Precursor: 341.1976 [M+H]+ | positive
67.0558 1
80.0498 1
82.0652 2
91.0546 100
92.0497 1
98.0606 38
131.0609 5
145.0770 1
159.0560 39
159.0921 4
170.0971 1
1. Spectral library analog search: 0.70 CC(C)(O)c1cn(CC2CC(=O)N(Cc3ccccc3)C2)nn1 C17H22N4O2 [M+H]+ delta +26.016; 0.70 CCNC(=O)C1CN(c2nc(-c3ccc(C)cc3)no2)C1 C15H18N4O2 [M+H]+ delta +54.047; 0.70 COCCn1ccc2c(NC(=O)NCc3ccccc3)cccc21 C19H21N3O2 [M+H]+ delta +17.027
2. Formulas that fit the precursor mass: C10H26FN8O2P (+0.8 ppm), C19H24N4O2 (+1.2 ppm), C13H30Cl2N6 (-1.7 ppm), C14H24F4N4O (+5.0 ppm); 38 CHNOPSFCl formulas within 10 ppm
3. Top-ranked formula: C19H24N4O2
4. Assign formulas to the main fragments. 159.0560 C9H7N2O+; 98.0606 C5H8NO+; 91.0546 C7H7+
5. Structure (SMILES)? Cc1cccc(-c2noc(C3CCN(C(=O)N4CCCC4)CC3)n2)c1
6. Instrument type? Bruker timsTOF Pro 2
7. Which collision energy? 60 eV
8. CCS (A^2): 181.5
